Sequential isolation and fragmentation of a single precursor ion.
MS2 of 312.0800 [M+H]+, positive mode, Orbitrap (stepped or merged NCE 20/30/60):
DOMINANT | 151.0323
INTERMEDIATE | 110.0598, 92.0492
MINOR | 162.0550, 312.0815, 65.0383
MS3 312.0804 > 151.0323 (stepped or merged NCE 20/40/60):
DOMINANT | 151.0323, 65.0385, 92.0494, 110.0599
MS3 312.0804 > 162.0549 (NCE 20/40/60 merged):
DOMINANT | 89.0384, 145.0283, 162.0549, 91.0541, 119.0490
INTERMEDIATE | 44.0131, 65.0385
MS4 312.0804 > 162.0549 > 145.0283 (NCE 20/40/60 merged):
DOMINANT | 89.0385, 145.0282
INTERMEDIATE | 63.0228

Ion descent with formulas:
C16H14N3O2S+ -(C9H7NO2)-> C7H7N2S+
C16H14N3O2S+ -(C7H6N2S)-> C9H8NO2+ -(H3N)-> C9H5O2+
Formula: C16H13N3O2S
Smiles: c1(C)cccc(NC(=S)NC(=O)c2cc3ccccc3o2)n1
